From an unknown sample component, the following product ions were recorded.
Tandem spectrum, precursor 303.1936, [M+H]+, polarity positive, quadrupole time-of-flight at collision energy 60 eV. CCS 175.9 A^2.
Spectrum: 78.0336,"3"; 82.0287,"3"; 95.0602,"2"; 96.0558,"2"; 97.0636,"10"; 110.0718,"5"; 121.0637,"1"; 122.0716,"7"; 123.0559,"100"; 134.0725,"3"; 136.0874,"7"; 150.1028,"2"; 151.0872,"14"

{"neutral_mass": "302.1855", "precursor_ion": "C15H23N6O+", "formula": "C15H22N6O", "rdbe": "8", "name": "1-ethyl-3,5-dimethyl-N-{2-methyl-5H,6H,7H,8H-[1,2,4]triazolo[1,5-a]pyridin-6-yl}-1H-pyrazole-4-carboxamide", "smiles": "CCn1nc(C)c(C(=O)NC2CCc3nc(C)nn3C2)c1C"}
